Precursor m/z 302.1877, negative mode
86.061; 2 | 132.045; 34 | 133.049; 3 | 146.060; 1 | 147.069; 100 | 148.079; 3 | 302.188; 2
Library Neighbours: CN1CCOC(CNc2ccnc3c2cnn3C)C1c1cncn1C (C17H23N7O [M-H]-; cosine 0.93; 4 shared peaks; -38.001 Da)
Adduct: [M-H]-
Neutral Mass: 303.1947
Formula: C17H25N3O2
Fragments: 147.069 C9H9NO-; 132.045 C8H6NO-
Smiles: CCCC1(C)C(=O)NCCN1Cc1ccc(NC(C)=O)cc1
Name: N-{4-[(2-methyl-3-oxo-2-propylpiperazin-1-yl)methyl]phenyl}acetamide
Instrument: Bruker timsTOF Pro 2
Collision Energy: 40 eV
Ccs: 184.5
